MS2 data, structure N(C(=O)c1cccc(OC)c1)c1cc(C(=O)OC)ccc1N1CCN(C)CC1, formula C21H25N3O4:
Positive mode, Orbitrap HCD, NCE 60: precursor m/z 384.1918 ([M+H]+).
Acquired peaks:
77.0384 (7, C6H5+), 79.0540 (3, C6H7+), 92.0255 (5, C6H4O+), 95.0490 (13, C6H7O+), 105.0446 (2), 107.0490 (7, C7H7O+), 125.0596 (54), 135.0440 (100, C8H7O2+)
